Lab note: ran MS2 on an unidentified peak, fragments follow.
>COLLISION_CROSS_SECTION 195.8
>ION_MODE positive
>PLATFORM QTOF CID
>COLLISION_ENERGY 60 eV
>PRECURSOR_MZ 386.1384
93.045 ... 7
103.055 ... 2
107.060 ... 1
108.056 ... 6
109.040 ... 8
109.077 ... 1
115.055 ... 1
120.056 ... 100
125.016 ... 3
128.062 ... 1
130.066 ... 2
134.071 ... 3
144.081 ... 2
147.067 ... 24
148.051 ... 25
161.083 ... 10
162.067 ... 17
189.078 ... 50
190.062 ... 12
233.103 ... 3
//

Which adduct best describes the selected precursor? [M+H]+
Monoisotopic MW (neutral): 385.1306
Identify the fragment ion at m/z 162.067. C8H8N3O+
Formula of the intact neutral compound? C19H20ClN5O2
Double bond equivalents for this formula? 12
Putative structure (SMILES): Cc1oc(-c2cnn(C)c2)nc1C(=O)N1CCNCC1c1cccc(Cl)c1
What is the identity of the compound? 2-(3-chlorophenyl)-1-[5-methyl-2-(1-methyl-1H-pyrazol-4-yl)-1,3-oxazole-4-carbonyl]piperazine
